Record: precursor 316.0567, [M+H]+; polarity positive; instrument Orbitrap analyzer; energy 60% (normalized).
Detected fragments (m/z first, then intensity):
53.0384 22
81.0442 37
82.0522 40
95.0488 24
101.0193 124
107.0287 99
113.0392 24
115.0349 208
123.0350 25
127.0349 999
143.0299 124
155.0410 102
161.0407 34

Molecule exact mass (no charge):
315.0489
Neutral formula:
C12H11F2N3O3S
Annotated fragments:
127.0349 C7H5F2+, 115.0349 C6H5F2+, 107.0287 C7H4F+, 82.0522 C4H6N2+, 81.0442 C4H5N2+
Identify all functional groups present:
sulfonamide; benzene ring; aryl fluoride
Annotation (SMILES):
Cc1cc(F)c(S(=O)(=O)Nc2nnc(C3CC3)o2)cc1F
